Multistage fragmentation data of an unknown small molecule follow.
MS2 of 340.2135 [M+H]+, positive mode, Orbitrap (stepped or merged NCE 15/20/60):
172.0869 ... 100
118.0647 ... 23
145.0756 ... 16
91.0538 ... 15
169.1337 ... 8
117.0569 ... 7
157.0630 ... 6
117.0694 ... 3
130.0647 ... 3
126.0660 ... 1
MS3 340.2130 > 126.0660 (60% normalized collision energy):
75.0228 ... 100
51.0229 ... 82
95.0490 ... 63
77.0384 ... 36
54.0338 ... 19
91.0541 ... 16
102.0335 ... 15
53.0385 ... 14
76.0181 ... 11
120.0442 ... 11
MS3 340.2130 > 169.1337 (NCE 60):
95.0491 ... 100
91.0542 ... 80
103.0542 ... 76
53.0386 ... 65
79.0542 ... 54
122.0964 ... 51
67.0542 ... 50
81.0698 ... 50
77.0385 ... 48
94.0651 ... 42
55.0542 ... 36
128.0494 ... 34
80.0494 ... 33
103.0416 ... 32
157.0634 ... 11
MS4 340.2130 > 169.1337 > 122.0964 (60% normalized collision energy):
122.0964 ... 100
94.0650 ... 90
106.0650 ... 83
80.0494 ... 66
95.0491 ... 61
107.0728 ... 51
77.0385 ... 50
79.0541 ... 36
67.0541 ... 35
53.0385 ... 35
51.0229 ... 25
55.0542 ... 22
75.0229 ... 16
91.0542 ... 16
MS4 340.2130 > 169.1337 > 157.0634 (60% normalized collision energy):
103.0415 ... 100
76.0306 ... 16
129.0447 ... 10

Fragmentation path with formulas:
C19H26N5O+ -(C10H9N3)-> C9H17N2O+ -(CH5NO)-> C8H12N+
{"formula": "C19H25N5O", "smiles": "CC(NCCCC1(C#N)CCOCC1)c1ccc(-n2cncn2)cc1"}
